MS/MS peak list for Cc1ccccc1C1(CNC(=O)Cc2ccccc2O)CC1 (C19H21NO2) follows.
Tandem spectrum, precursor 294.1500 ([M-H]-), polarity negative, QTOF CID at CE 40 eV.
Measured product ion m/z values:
[107.050]=999 = C7H7O-
[133.030]=268 = C8H5O2-
[106.042]=52 = C7H6O-
Collision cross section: 172.3
